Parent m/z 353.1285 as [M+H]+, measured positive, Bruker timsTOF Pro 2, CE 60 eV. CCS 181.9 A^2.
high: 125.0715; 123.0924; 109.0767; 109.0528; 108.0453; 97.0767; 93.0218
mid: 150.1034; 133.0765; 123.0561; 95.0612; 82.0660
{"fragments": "125.0715 C6H9N2O+; 123.0924 C7H11N2+; 109.0767 C6H9N2+; 108.0453 C6H6NO+; 97.0767 C5H9N2+", "formula": "C15H20N4O4S", "rdbe": "8", "groups": "methoxy; sulfonamide; pyridine; pyrazole", "smiles": "c1(C2OCCC2NS(=O)(=O)c2cncc(OC)c2)cnn(C)c1C"}
